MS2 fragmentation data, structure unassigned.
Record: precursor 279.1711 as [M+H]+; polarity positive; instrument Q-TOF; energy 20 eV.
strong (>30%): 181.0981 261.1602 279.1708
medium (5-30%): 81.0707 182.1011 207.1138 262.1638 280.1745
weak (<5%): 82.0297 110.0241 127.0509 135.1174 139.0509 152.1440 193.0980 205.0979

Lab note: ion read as [M+H]+, so M = 279.1711 - 1.0073 = 278.1638 Da.
Note: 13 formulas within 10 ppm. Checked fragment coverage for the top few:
C15H22N2O3 +2.8 ppm, 86%
C10H23ClN6O +5.9 ppm, 77%
C8H19FN8O2 +8.4 ppm, 49%
The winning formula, C15H22N2O3, shows a +2.8 ppm deviation and RDBE 6.
MS2 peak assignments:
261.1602 C15H21N2O2+, loss of water (H2O)
207.1138 C11H15N2O2+, loss of C4H8O
193.0980 C10H13N2O2+, loss of C5H10O
181.0981 C9H13N2O2+, loss of C6H10O
135.1174 C10H15+, loss of C5H8N2O3
127.0509 C5H7N2O2+, loss of C10H16O
81.0707 C6H9+, loss of C9H14N2O3
Substructure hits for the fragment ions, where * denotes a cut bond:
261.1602 *C(C)(C)CN(CC1(*)CCCC1)C(=O)c1cc(C)no1
207.1138 *N(CC1(*)CCCC1)C(=O)c1cc(C)no1
193.0980 *CN(CC(*)(C)C)C(=O)c1cc(C)no1
181.0981 *N(CC(*)(C)C)C(=O)c1cc(C)no1
Taken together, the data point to 7,7-dimethyl-9-(3-methyl-1,2-oxazole-5-carbonyl)-6-oxa-9-azaspiro[4.5]decane (C15H22N2O3; Cc1cc(C(=O)N2CC(C)(C)OC3(CCCC3)C2)on1).
